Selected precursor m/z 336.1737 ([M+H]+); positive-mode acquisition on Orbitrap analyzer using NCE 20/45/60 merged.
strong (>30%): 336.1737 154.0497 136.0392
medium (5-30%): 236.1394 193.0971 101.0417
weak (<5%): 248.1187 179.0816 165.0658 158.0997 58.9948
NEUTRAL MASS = 335.1667
FRAGMENTS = 236.1394 C12H18N3O2+; 193.0971 C10H13N2O2+; 165.0658 C8H9N2O2+; 136.0392 C7H6NO2+; 101.0417 C5H9S+
FORMULA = C17H25N3O2S
SMILES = c1ccc(C(=O)N2CCCN(C3CCSCC3)CC2)c(=O)n1C
